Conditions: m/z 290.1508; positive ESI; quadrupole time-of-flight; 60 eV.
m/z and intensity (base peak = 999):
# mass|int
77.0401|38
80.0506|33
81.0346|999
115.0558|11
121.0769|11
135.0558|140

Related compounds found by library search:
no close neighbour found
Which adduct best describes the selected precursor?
[M+H]+
Q: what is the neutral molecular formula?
C15H19N3O3
Notes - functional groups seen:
amide; furan; pyrazole
Q: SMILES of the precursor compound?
CC1Cc2c(C(=O)N(C)Cc3ccoc3)n[nH]c2C(C)O1
